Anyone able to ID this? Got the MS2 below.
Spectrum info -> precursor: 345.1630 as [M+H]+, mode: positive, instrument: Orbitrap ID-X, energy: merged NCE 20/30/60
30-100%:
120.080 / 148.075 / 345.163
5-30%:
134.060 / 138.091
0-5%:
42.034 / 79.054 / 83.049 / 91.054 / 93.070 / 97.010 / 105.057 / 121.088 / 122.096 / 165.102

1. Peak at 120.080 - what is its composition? C8H10N+
2. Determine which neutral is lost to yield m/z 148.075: C10H15NOS
3. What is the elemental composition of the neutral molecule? C19H24N2O2S
4. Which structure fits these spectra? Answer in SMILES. CN(C)c1cccc(C(=O)NCC2(c3ccsc3)CCOCC2)c1
